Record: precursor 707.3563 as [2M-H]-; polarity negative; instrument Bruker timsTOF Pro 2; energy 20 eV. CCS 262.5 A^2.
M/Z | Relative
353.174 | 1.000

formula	C18H22N6O2
